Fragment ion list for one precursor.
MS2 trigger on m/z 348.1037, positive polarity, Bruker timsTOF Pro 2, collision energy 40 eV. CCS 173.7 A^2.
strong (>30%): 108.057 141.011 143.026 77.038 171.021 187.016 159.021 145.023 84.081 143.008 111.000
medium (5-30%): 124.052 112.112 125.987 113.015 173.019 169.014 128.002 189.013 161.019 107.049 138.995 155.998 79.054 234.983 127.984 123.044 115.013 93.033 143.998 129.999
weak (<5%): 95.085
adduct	[M+H]+
neutral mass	347.0958
precursor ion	C15H23ClNO4S+
fragments	171.021 C8H8ClO2+; 159.021 C7H8ClO2+; 143.026 C7H8ClO+; 141.011 C7H6ClO+; 77.038 C6H5+
diagnostic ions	84.081 = tetrahydropyridinium (piperidine type); 77.038 = phenyl
formula	C15H22ClNO4S
rdbe	5
groups	methoxy; sulfonamide; benzene ring; piperidine; aryl chloride
smiles	CCC1CCCCN1S(=O)(=O)c1cc(OC)c(Cl)cc1OC
